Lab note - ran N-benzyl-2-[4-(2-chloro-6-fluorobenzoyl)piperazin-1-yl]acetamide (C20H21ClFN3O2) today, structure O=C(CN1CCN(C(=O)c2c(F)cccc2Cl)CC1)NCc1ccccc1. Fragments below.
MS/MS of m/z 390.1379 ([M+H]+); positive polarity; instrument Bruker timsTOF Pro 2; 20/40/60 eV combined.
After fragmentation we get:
[156.986, 1000] C7H3ClFO+,[255.070, 875] C12H13ClFN2O+,[390.138, 556] C20H22ClFN3O2+,[226.044, 173] C11H10ClFNO+,[200.028, 81] C9H8ClFNO+,[128.991, 61] C6H3ClF+,[91.055, 31]
Ion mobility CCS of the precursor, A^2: 199.7
